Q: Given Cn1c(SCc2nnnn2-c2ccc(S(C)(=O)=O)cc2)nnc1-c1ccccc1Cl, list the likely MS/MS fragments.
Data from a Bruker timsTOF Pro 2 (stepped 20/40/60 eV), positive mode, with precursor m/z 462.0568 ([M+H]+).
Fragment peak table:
| m/z | rel. int. | ion |
|---|---|---|
| 238.0203 | 100 | C10H9ClN3S+ |
| 209.0384 | 83 |  |
| 165.0217 | 78 |  |
| 138.0109 | 76 |  |
| 226.0200 | 51 | C9H9ClN3S+ |
| 130.0510 | 23 |  |
| 225.0121 | 19 |  |
| 224.0048 | 17 | C9H7ClN3S+ |
| 462.0570 | 15 | C18H17ClN7O2S2+ |
| 102.0344 | 12 |  |
| 190.0439 | 9 | C9H8N3S+ |
| 152.0264 | 8 |  |
| 167.0305 | 7 |  |
| 131.0599 | 6 |  |
| 146.0479 | 5 |  |
| 118.0530 | 4 |  |
| 355.0662 | 4 |  |
| 265.0314 | 3 |  |
| 194.0485 | 3 | C9H9ClN3+ |
